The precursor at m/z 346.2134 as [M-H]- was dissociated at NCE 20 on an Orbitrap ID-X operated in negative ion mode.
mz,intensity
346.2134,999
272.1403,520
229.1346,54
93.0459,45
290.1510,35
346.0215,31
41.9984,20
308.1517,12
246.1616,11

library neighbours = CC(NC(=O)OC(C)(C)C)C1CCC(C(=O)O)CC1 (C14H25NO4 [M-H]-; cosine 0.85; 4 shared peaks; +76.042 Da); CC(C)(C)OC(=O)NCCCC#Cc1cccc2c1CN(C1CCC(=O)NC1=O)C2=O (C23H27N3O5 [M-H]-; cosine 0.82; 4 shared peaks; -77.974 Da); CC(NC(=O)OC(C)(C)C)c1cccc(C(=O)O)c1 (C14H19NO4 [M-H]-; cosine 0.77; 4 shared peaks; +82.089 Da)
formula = C19H29N3O3
fragments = 290.1510 C15H20N3O3-; 272.1403 C15H18N3O2-; 229.1346 C14H17N2O-; 93.0459 C5H5N2-
rdbe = 7
groups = amide, carbamate, pyridine
smiles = CC(NC(=O)OC(C)(C)C)C1CCC(C(=O)Nc2ccncc2)CC1
